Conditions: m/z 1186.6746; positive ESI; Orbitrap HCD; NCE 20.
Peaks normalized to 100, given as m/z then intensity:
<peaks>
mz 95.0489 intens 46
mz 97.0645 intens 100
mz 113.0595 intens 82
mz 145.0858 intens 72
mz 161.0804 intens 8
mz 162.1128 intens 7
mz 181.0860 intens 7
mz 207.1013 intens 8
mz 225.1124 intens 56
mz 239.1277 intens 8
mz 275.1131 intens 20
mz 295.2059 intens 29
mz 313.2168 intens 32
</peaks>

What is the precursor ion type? [M+NH4]+
Can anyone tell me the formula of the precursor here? C60H100NO22+
m/z 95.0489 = C6H7O+
Q: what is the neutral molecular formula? C60H96O22
To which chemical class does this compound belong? Lipids and lipid-like molecules / Steroids and steroid derivatives
NP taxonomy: Terpenoids / Steroids / Pregnane steroids
Which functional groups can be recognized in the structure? ester; ketone; alcohol; methoxy; glycoside; steroid-type tetracycle
Propose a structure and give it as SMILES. C1(OC2C(C)OC(OC3CCC4(C)C(=CCC5C4CC(OC(=O)C(C)=CC)C4(C)C(C(C)=O)CCC54O)C3)CC2OC)CC(OC)C(OC2CC(OC)C(OC3CC(OC)C(OC4OC(CO)C(O)C(O)C4O)C(C)O3)C(C)O2)C(C)O1
Assigned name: Hoodigoside I
